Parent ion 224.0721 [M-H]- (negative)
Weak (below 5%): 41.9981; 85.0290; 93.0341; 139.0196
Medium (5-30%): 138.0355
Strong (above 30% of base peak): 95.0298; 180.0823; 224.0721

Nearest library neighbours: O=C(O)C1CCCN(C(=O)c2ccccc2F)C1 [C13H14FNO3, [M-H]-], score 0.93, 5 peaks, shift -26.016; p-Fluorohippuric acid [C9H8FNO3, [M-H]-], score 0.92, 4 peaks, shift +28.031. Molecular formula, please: C11H12FNO3. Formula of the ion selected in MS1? C11H11FNO3-. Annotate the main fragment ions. 180.0823 C10H11FNO-; 138.0355 C7H5FNO-; 95.0298 C6H4F-; 41.9981 CNO-. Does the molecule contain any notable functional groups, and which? carboxylic acid; amide; benzene ring; aryl fluoride. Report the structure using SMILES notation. CC(C)(NC(=O)c1ccc(F)cc1)C(=O)O. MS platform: Orbitrap ID-X. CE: stepped or merged NCE 20/30/60.
